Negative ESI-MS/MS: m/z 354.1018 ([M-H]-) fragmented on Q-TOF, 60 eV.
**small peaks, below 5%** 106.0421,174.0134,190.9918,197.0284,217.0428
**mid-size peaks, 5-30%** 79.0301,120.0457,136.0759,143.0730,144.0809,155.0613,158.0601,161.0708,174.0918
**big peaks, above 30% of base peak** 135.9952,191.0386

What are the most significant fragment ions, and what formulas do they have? 191.0386 C10H8ClN2-; 155.0613 C10H7N2-; 136.0759 C8H10NO-; 120.0457 C7H6NO-; 79.0301 C4H3N2-
Q: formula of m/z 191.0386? C10H8ClN2-
What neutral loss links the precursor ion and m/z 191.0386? C9H9NO2
Deduce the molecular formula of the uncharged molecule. C19H18ClN3O2
Ring/double-bond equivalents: 12
Structural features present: amide; methoxy; benzene ring; pyrazole; aryl chloride
Assigned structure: COCc1cccc(NC(=O)c2n[nH]c(-c3ccc(Cl)cc3)c2C)c1
